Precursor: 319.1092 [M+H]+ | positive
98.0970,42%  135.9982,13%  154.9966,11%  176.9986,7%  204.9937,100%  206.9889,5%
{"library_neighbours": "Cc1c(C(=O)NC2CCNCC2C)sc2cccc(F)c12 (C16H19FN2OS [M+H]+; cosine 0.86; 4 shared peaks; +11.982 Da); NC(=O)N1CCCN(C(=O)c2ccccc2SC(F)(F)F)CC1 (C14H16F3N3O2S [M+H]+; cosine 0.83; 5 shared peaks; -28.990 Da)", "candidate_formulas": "C14H17F3N2OS (+1.7 ppm), C19H14F4 (-3.9 ppm), C16H16ClFN4 (-8.9 ppm); 67 CHNOPSFCl formulas within 10 ppm", "formula": "C14H17F3N2OS", "smiles": "c1cccc(SC(F)(F)F)c1C(=O)NCC1CCNCC1", "instrument": "Bruker timsTOF Pro 2", "collision_energy": "40 eV", "ccs": "165.7"}
